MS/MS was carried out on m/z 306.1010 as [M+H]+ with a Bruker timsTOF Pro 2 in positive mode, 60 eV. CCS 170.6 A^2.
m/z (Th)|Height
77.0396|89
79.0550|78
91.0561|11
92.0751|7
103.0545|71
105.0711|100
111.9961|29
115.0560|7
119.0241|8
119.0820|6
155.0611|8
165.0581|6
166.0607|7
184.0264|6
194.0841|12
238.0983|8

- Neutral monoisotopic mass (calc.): 305.0931
- So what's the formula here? C15H16ClN3O2
- Motif-indicating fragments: 91.0561 = benzyl/tropylium; 77.0396 = phenyl
- Which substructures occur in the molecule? amide; methoxy; benzene ring; pyridine; aryl chloride
- Deduced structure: COCc1cccc(CNc2ncc(C(N)=O)cc2Cl)c1
